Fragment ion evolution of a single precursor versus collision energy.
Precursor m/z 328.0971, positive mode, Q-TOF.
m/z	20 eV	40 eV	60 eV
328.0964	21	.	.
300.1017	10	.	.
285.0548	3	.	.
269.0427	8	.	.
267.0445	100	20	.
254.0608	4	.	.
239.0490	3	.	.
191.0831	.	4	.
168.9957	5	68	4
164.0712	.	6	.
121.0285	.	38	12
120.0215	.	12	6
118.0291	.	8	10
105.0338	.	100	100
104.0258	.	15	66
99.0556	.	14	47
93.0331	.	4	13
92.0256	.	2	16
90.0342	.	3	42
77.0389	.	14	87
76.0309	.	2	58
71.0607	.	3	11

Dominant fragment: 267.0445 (C11H11N2O4S+) at low energy, 105.0338 (C7H5O+) at high energy.
Question: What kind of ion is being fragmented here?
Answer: [M+H]+
Question: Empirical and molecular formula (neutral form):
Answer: C13H17N3O5S
Question: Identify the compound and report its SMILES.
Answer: CCONC(=O)c1cccc(S(=O)(=O)N2CCNC(=O)C2)c1
